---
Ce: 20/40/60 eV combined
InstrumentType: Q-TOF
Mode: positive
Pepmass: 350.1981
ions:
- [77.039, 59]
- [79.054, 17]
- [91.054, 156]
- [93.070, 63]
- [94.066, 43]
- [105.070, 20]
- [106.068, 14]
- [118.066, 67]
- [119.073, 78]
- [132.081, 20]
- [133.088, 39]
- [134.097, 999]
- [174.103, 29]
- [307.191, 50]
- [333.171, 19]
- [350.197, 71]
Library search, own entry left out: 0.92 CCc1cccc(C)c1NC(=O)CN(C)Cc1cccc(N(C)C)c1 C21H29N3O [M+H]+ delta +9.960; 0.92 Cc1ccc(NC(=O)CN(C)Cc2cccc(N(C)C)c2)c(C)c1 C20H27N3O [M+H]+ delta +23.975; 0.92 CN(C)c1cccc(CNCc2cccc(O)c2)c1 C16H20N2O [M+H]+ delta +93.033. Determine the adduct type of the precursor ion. [M+H]+. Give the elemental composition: C20H23N5O. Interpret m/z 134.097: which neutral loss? C11H12N4O. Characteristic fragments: 91.054 = benzyl/tropylium, 77.039 = phenyl. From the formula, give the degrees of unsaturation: 12. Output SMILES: CN(C)c1cccc(CNC(=O)Nc2nn(C)cc2-c2ccccc2)c1.
